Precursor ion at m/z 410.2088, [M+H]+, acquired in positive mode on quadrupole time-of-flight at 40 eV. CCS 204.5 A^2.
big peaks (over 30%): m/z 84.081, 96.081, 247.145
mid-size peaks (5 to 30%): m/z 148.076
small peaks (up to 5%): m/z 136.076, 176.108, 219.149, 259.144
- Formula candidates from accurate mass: C23H27F4NO (-3.3 ppm), C23H27N3O4 (+3.3 ppm), C21H29F2N3OS (+3.9 ppm), C16H24FN9O3 (+7.1 ppm); 88 CHNOPSFCl formulas within 10 ppm
- Chemical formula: C23H27N3O4
- Equivalents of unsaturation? 12
- Suggested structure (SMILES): COc1ccccc1NC(=O)CN1CCCCC1C(=O)Nc1ccc2c(c1)CCO2
